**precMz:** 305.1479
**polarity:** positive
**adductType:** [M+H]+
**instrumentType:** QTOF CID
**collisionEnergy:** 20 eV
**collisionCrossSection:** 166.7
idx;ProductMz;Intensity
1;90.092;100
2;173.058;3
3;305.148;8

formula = C14H19F3N2O2
rdbe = 5
smiles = CCC(CO)NC(=O)NC(C)c1ccc(C(F)(F)F)cc1
name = 3-(1-hydroxybutan-2-yl)-1-[(1R)-1-[4-(trifluoromethyl)phenyl]ethyl]urea
